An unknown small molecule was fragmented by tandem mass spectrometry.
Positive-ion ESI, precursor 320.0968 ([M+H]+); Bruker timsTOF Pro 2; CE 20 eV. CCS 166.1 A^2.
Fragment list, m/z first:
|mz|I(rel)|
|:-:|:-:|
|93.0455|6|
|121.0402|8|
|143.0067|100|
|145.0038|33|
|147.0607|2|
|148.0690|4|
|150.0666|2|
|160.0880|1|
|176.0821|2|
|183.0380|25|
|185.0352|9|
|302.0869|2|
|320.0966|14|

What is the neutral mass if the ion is [M+H]+? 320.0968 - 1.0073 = 319.0895 Da.
Taking C16H15ClFN3O from the 57 candidates at 10 ppm (+2.4 ppm error, RDBE 10).
Main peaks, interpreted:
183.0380 C10H9ClF+, loss of C6H7N3O
148.0690 C10H9F+, loss of C6H7ClN3O
143.0067 C7H5ClF+, loss of C9H11N3O
121.0402 C6H5N2O+, loss of C10H11ClFN
Record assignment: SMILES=Cc1cnc(C(=O)N(Cc2c(F)cccc2Cl)C2CC2)cn1; formula=C16H15ClFN3O
